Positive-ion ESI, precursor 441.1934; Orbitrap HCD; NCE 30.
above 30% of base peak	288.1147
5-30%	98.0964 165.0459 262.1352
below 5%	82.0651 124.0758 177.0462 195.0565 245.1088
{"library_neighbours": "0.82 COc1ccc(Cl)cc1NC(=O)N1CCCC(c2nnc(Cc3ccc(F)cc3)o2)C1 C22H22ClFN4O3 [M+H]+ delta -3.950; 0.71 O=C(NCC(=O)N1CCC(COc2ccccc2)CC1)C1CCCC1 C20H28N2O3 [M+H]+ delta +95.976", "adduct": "[M+H]+", "formula": "C23H25FN4O4", "fragments": "288.1147 C15H15FN3O2+, 262.1352 C14H17FN3O+, 165.0459 C8H6FN2O+, 98.0964 C6H12N+, 82.0651 C5H8N+", "groups": "methoxy; urea; benzene ring; piperidine; pyrimidine; aryl fluoride", "smiles": "COc1ccc(NC(=O)N2CCC(Cn3cnc4cc(F)ccc4c3=O)CC2)c(OC)c1"}
